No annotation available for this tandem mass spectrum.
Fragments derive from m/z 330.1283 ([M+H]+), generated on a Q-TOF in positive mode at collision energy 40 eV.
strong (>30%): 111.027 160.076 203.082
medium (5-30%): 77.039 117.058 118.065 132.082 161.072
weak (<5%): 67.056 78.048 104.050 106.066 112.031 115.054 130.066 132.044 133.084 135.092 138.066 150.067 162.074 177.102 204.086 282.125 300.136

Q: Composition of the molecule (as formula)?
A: C17H19N3O2S
Q: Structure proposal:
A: Cc1ccc(CNC(=O)NC2CC(=O)N(c3ccccc3)C2)s1
